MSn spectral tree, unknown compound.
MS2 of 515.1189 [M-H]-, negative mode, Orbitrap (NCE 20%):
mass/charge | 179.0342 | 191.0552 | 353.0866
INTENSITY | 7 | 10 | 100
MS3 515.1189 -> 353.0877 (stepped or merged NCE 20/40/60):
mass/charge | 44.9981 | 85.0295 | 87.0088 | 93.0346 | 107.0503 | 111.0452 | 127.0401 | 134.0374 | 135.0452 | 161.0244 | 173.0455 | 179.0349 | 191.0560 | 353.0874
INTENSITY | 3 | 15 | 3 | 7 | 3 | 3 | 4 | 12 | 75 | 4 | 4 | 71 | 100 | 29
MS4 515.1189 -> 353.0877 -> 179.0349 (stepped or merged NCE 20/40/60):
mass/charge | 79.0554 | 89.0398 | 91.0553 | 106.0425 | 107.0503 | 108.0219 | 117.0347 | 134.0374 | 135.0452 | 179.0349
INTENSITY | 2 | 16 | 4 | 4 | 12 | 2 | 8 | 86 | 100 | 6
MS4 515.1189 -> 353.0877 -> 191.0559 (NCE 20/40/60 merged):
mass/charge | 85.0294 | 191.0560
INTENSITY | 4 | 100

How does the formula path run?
C25H23O12- -(C9H6O3)-> C16H17O9- -(C7H10O5)-> C9H7O4-
C25H23O12- -(C9H6O3)-> C16H17O9- -(C9H6O3)-> C7H11O6-
FORMULA	C25H24O12
NP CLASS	Shikimates and Phenylpropanoids; Phenylpropanoids (C6-C3)
NAME	Dicaffeoylquinic acid
SMILES	O=C(C=Cc1ccc(O)c(O)c1)OC1CC(O)(C(=O)O)CC(OC(=O)C=Cc2ccc(O)c(O)c2)C1O
